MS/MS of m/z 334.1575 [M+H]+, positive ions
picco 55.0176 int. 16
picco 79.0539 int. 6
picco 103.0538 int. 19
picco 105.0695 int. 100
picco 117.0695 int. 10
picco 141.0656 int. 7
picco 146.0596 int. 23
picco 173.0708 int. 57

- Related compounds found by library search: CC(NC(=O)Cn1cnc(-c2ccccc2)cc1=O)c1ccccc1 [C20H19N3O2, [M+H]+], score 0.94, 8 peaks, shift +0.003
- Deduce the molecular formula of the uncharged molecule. C17H23N3O2S
- Interpreted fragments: 173.0708 C10H9N2O+, 141.0656 C6H9N2O2+, 79.0539 C6H7+, 55.0176 C3H3O+
- Which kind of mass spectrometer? Orbitrap ID-X
- Collision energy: NCE 60
